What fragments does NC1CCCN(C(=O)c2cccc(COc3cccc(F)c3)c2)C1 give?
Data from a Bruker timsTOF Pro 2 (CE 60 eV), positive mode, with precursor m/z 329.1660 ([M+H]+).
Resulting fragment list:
strong (>30%): 89.0390 90.0468 118.0420
weak (<5%): 152.0631 153.0697
